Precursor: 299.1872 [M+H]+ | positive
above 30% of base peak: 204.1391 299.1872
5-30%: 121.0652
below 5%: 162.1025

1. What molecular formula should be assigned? C17H22N4O
2. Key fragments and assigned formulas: 204.1391 C13H18NO+, 121.0652 C8H9O+
3. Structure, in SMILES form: COc1cccc(CN2CCC(Nc3ncccn3)CC2)c1
4. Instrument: Bruker timsTOF Pro 2
5. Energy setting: 20 eV
6. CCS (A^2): 168.7
